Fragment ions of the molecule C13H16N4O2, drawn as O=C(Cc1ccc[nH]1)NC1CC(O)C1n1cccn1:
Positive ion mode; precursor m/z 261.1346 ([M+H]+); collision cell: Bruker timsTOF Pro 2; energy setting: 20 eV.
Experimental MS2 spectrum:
big peaks, over 30%: 108.0451 [C6H6NO+] / 154.0980 [C7H12N3O+]
mid-size peaks, 5 to 30%: 80.0495 [C5H6N+]
small peaks, up to 5%: 261.1342 [C13H17N4O2+]
CCS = 155.9
